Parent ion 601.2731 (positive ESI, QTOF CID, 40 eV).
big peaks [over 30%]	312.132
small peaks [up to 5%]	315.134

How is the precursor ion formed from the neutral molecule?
[2M+Na]+
Which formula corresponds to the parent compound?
C15H19N3O3
Composition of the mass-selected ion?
C30H38N6NaO6+
Assign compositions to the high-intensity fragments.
312.132 C15H19N3NaO3+
